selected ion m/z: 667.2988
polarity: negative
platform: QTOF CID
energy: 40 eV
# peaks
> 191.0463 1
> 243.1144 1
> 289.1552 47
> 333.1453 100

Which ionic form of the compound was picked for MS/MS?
[2M-H]-
Identify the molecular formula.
C17H22N2O5
Q: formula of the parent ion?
C34H43N4O10-
Annotated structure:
CCOC1CC(NC(=O)c2ccnc(C(=O)O)c2)C12CCOCC2
Identify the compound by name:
4-{[(1R,3R)-3-ethoxy-7-oxaspiro[3.5]nonan-1-yl]carbamoyl}pyridine-2-carboxylic acid
